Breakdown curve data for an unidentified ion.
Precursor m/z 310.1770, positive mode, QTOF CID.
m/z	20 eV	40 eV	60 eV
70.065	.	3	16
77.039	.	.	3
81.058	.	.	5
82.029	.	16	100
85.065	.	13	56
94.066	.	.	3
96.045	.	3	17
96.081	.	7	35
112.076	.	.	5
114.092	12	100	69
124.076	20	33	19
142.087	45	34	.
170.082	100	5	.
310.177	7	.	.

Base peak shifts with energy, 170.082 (C8H12NO3+) first, then 82.029 (C4H4NO+) at the top of the ramp.
Anyone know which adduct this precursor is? [M+H]+
Peak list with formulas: 170.082 C8H12NO3+; 142.087 C7H12NO2+; 124.076 C7H10NO+; 114.092 C6H12NO+; 96.081 C6H10N+; 96.045 C5H6NO+; 85.065 C5H9O+; 82.029 C4H4NO+
Formula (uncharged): C15H23N3O4
Give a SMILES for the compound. CCCc1ncc(CNC(=O)CN2CCCCC(O)C2=O)o1
